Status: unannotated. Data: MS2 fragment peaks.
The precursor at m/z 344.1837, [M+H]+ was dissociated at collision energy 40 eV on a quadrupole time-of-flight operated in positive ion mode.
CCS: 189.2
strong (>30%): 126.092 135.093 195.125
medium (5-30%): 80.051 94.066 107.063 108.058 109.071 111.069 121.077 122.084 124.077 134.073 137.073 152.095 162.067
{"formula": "C16H21N7O2", "smiles": "COC1CN(Cc2cc(-c3cnn(C)c3)no2)CC1c1cn(C)nn1"}
